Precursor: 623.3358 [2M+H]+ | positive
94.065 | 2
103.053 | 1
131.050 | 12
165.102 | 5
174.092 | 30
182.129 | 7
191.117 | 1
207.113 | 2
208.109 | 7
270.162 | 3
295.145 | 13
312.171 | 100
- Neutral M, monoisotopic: 311.1634
- Give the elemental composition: C18H21N3O2
- Putative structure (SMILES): Cn1ccc(CN2CCNC(=O)CC2c2ccccc2)cc1=O
- MS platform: Bruker timsTOF Pro 2
- Which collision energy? 20/40/60 eV combined
- CCS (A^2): 240.2
